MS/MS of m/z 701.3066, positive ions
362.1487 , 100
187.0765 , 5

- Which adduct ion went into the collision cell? [2M+Na]+
- Monoisotopic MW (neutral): 339.1583
- what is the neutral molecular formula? C19H21N3O3
- Precursor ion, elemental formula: C38H42N6NaO6+
- Notes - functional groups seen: amide, benzene ring, pyrrolidine, furan
- Which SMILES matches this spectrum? Cc1noc(C2CCCN2C(=O)c2oc3c(C)ccc(C)c3c2C)n1
- MS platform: Bruker timsTOF Pro 2
- CE: 60 eV
- Collision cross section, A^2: 251.2
